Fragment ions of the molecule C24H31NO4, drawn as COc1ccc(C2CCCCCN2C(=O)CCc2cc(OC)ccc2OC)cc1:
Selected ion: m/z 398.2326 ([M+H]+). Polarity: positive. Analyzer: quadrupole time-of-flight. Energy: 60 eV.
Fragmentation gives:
77.039:7[C6H5+] 78.047:3[C6H6+] 91.055:20[C7H7+] 98.097:3[C6H12N+] 105.070:2[C8H9+] 106.042:2[C7H6O+] 121.065:100[C8H9O+] 123.081:6[C8H11O+] 135.045:5[C8H7O2+] 147.081:6[C10H11O+] 150.068:11[C9H10O2+] 151.076:23[C9H11O2+]
Collision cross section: 196.0
